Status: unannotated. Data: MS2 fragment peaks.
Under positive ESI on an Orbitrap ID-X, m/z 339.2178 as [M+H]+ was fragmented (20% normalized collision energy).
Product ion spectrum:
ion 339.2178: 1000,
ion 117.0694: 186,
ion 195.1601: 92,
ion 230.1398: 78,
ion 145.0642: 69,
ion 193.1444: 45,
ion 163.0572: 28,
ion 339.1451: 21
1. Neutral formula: C20H26N4O
2. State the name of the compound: 1-(1-PHENYLCYCLOPROPANECARBONYL)-4-(4-PROPYL-4H-1,2,4-TRIAZOL-3-YL)PIPERIDINE
3. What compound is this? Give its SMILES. CCCn1cnnc1C1CCN(C(=O)C2(c3ccccc3)CC2)CC1
